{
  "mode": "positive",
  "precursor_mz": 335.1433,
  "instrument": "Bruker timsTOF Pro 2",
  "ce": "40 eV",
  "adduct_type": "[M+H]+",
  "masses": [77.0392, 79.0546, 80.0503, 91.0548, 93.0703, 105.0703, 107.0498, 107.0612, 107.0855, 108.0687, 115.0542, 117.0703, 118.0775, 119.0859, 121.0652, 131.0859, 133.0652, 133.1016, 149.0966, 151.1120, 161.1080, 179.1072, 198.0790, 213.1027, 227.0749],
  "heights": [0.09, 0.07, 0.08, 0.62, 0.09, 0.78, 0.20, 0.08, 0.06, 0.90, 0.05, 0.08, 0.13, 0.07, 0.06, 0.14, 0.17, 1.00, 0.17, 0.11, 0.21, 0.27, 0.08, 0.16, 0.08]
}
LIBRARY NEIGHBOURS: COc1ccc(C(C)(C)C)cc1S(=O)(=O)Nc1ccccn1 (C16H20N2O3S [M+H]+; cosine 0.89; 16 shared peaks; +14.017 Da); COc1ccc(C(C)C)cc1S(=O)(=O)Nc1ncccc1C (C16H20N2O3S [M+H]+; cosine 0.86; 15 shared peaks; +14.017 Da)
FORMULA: C17H22N2O3S
SMILES: COc1ccc(C(C)(C)C)cc1S(=O)(=O)Nc1ncccc1C
NAME: 5-tert-butyl-2-methoxy-N-(3-methylpyridin-2-yl)benzene-1-sulfonamide
